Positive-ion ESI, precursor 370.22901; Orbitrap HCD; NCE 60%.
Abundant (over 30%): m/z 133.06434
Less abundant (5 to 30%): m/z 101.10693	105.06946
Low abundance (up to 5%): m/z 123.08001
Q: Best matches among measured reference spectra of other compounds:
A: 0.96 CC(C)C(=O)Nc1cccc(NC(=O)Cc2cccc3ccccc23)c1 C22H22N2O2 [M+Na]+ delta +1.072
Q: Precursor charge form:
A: [M+H]+
Q: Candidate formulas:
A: C16H36ClN3O2S (+0.2 ppm), C22H28FN3O (+0.3 ppm), C12H26F3N9O (+1.3 ppm), C17H28F5N3 (+3.8 ppm); 18 CHNOPSFCl formulas within 5 ppm
Q: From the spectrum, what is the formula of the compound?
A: C22H28FN3O
Q: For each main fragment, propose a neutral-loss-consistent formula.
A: 133.06434 C9H9O+; 105.06946 C8H9+; 101.10693 C5H13N2+
Q: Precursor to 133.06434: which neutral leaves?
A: C13H20FN3
Q: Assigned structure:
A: N1(C)CCN(C(CNC(=O)c2ccc(C)c(C)c2)c2ccc(F)cc2)CC1
